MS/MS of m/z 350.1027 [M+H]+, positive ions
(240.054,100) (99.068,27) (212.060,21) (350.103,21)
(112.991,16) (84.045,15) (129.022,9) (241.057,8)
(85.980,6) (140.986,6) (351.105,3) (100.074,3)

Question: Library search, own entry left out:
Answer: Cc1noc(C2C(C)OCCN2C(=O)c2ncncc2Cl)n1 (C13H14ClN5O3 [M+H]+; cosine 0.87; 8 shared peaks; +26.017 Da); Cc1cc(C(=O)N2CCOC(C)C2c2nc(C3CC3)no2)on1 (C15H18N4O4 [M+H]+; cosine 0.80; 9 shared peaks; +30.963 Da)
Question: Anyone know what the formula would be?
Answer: C15H16ClN5O3
Question: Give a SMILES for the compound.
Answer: CC1OCCN(C(=O)c2ncncc2Cl)C1c1nc(C2CC2)no1
Question: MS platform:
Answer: Bruker timsTOF Pro 2
Question: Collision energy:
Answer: stepped 20/40/60 eV
Question: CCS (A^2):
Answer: 175.1
